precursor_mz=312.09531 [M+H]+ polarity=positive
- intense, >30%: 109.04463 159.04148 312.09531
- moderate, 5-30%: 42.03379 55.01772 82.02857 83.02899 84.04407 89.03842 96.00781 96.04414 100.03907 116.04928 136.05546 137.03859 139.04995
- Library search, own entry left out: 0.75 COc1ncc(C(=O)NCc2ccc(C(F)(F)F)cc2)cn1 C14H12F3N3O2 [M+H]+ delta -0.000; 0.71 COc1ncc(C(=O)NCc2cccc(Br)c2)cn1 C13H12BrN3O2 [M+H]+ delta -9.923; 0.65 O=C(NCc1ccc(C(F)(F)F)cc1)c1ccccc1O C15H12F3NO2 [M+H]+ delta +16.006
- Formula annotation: C14H12F3N3O2
- How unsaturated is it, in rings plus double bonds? 9
- 2D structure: N(Cc1ccccc1C(F)(F)F)C(=O)c1cnc(OC)nc1
- Identity: 2-METHOXY-N-{[2-(TRIFLUOROMETHYL)PHENYL]METHYL}PYRIMIDINE-5-CARBOXAMIDE
- MS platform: Orbitrap ID-X, MSn scans merged into one pseudo-MS2
- Collision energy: merged NCE 20/40/45/60
